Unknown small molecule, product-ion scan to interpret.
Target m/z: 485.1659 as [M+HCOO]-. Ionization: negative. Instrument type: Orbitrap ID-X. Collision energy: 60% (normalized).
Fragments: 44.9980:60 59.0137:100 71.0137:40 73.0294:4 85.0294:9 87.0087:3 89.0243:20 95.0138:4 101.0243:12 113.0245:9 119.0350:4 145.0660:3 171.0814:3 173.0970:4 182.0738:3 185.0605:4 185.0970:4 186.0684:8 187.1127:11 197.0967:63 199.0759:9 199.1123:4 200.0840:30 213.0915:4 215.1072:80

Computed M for [M+HCOO]-: 485.1659 - 44.9982 = 440.1677
Note: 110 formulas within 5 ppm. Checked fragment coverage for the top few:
C15H21FN10O5 -0.8 ppm, 100%
C26H30ClO2P +1.1 ppm, 100%
C21H28O10 -1.2 ppm, 100%
C18H20N10O4 +1.8 ppm, 100%
Parsimony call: C21H28O10 (-1.2 ppm, RDBE 8) beats C18H20N10O4, which covers the fragments equally but needs more heteroatom kinds.
Given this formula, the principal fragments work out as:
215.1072 C14H15O2-, loss of C8H14O10
200.0840 C13H12O2-, loss of C9H17O10
197.0967 C14H13O-, loss of C8H16O11
187.1127 C13H15O-, loss of C9H14O11
101.0243 C4H5O3-, loss of C18H24O9
89.0243 C3H5O3-, loss of C19H24O9
71.0137 C3H3O2-, loss of C19H26O10
59.0137 C2H3O2-, loss of C20H26O10; acetate or sugar cross-ring ion
44.9980 CHO2-, loss of C21H28O10
The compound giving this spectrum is Cichorioside B, C21H28O10, SMILES CC1=C2C(=O)C=C(COC3OC(CO)C(O)C(O)C3O)C2C2OC(=O)C(C)C2C(O)C1.
A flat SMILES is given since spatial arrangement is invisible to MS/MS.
